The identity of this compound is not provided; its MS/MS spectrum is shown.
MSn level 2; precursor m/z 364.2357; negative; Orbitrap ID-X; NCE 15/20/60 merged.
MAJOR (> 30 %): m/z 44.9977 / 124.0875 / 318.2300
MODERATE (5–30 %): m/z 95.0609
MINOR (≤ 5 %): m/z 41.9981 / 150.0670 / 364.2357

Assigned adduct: [M+HCOO]-. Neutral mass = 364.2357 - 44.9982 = 319.2375 Da.
Against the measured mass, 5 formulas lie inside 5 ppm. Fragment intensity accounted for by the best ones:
C17H29N5O +0.9 ppm, 100%
C17H37NS2 +2.4 ppm, 73%
C14H30FN5O2 -2.7 ppm, 98%
C15H34N3O2P -4.3 ppm, 59%
C16H34ClN3O -4.8 ppm, 34%
Parsimony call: C17H29N5O (+0.9 ppm, RDBE 6) beats C14H30FN5O2, which covers the fragments equally but needs more heteroatom kinds.
Formulas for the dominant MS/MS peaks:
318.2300 C17H28N5O-, loss of formic acid from the adduct (CH2O2)
150.0670 C7H8N3O-, loss of C11H22N2O2
124.0875 C6H10N3-, loss of C12H20N2O3
95.0609 C5H7N2-, loss of C13H23N3O3
Explained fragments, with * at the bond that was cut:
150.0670 *C(=O)NCc1cc(CC)n[nH]1
124.0875 *NCc1cc(CC)n[nH]1
95.0609 *c1cc(CC)n[nH]1
Formula C17H29N5O - structure CCc1cc(CNC(=O)NC2CCN(C3CCCC3)CC2)[nH]n1.
